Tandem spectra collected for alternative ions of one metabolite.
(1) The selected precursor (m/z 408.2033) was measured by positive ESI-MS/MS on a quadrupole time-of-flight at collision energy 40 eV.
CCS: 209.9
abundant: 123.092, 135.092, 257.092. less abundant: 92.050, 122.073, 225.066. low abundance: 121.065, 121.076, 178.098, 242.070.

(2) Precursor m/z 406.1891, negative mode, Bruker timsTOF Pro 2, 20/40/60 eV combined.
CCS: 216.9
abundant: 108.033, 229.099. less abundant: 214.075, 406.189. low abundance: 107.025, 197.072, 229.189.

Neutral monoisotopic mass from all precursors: 407.1960 from 408.2033 as [M+H]+, 407.1964 from 406.1891 as [M-H]-.
FORMULA: C22H25N5O3
FRAGMENTS: from the [M+H]+ precursor, 257.092 C14H13N2O3+, 135.092 C8H11N2+, 123.092 C7H11N2+, 122.073 C6H8N3+, 92.050 C6H6N+
SMILES: COc1cc(C)ccc1Oc1ccc(NC(=O)NCc2cccnc2N(C)C)cn1
NAME: 1-{[2-(dimethylamino)pyridin-3-yl]methyl}-3-[6-(2-methoxy-4-methylphenoxy)pyridin-3-yl]urea
